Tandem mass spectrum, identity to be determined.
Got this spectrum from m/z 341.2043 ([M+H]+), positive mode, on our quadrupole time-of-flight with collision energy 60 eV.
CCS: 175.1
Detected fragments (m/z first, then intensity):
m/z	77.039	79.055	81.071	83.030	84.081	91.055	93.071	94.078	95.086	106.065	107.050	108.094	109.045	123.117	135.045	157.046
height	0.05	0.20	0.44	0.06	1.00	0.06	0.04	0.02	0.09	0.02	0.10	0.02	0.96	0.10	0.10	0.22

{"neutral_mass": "340.1962", "fragments": "157.046 C8H7F2O+; 135.045 C8H7O2+; 123.117 C9H15+; 107.050 C7H7O+; 95.086 C7H11+; 84.081 C5H10N+; 81.071 C6H9+", "formula": "C18H26F2N2O2", "rdbe": "6", "groups": "amide; secondary amine; benzene ring; piperidine", "smiles": "CC1(C)CC(NC(=O)Cc2ccccc2OC(F)F)CC(C)(C)N1"}
